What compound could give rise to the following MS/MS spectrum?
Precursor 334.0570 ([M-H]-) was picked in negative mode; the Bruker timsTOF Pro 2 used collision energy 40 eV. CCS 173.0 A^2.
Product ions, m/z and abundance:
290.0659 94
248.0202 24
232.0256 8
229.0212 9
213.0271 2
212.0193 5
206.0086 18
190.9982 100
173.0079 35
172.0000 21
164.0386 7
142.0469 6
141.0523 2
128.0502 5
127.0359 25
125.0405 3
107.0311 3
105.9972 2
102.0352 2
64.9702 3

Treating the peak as [M-H]- leaves a neutral of 334.0570 + 1.0073 = 335.0643 Da.
Taking C13H15F2NO5S from the 85 candidates at 10 ppm (+1.1 ppm error, RDBE 6).
Assign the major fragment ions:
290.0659 C12H14F2NO3S-, loss of carbon dioxide (CO2)
248.0202 C9H8F2NO3S-, loss of C4H6O2
190.9982 C7H5F2O2S-, loss of C6H9NO3
173.0079 C7H6FO2S-, loss of C6H8FNO3
127.0359 C7H5F2-, loss of C6H9NO5S
Substructures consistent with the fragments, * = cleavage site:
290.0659 *CC1COCCN1S(=O)(=O)c1cccc(C(F)F)c1
248.0202 *OCCN(*)S(=O)(=O)c1cccc(C(F)F)c1
190.9982 *S(=O)(=O)c1cccc(C(F)F)c1
127.0359 *c1cccc(C(F)F)c1
Identified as O=C(O)CC1COCCN1S(=O)(=O)c1cccc(C(F)F)c1 (molecular formula C13H15F2NO5S).
